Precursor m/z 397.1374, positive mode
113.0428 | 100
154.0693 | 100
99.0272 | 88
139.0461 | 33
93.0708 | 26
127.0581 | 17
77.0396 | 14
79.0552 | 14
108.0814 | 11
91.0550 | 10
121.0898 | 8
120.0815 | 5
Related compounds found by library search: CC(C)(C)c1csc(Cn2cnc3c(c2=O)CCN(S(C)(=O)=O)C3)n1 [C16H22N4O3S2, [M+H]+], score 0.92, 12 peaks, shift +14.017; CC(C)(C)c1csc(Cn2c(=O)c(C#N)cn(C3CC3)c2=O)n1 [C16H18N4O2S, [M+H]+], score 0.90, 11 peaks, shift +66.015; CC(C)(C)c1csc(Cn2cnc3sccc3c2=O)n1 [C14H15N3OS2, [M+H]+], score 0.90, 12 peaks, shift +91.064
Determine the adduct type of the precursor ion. [M+H]+
Assigned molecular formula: C17H24N4O3S2
Parent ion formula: C17H25N4O3S2+
Product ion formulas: 154.0693 C8H12NS+, 139.0461 C7H9NS+
Putative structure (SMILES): CCS(=O)(=O)N1CCc2c(ncn(Cc3nc(C(C)(C)C)cs3)c2=O)C1
MS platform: Bruker timsTOF Pro 2
CE: 60 eV
CCS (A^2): 191.2
